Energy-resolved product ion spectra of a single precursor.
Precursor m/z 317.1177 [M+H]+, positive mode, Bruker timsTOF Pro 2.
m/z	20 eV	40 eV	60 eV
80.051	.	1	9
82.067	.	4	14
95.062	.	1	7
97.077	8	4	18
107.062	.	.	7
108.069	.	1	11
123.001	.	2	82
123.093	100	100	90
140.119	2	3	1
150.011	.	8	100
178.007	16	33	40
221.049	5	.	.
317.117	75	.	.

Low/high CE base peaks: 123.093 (C7H11N2+) / 150.011 (C8H5ClN+).
FORMULA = C16H17ClN4O
SMILES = n1cc(C(C)NC(=O)c2[nH]c3ccccc3c2Cl)c(C)n1C
